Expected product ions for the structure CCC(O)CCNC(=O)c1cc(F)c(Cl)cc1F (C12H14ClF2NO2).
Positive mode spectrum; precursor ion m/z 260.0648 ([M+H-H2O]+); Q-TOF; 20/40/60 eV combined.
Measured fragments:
dominant [>30%]: 146.9804 [C6H2ClF2+], 174.9761 [C7H2ClF2O+]
intermediate [5-30%]: 96.9845, 112.0125 [C6H2F2+], 192.0036 [C7H5ClF2NO+], 204.0027 [C8H5ClF2NO+]
minor [<5%]: 156.9859 [C7H3ClFO+], 260.0645 [C12H13ClF2NO+]
Collision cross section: 158.7
